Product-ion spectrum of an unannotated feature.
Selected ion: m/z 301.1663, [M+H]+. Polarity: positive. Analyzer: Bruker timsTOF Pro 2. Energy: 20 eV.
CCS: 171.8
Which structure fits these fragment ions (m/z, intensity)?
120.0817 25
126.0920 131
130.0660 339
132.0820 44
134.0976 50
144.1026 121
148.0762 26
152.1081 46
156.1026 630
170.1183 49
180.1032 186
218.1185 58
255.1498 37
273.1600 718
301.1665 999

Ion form [M+H]+; neutral M computed as 301.1663 - 1.0073 = 300.1590.
Candidates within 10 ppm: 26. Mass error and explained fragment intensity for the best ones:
C8H22ClFN8O +0.4 ppm, 76%
C9H20N10S -1.0 ppm, 86%
C16H20N4O2 +1.3 ppm, 100%
C11H20F4N4O +5.7 ppm, 71%
C9H17FN10O +6.5 ppm, 100%
Coverage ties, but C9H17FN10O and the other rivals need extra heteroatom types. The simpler C16H20N4O2 is right (+1.3 ppm; RDBE 9).
Assign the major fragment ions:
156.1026 C8H14NO2+, loss of C8H7N3
144.1026 C7H14NO2+, loss of C9H7N3
126.0920 C7H12NO+, loss of C9H9N3O
Possible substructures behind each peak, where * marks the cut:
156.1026 *CN1CCCC1CCC(=O)O
144.1026 *N1CCCC1CCC(=O)O
126.0920 *C(=O)CCC1CCCN1*
Record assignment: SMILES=O=C(O)CCC1CCCN1Cc1cn(-c2ccccc2)nn1; formula=C16H20N4O2
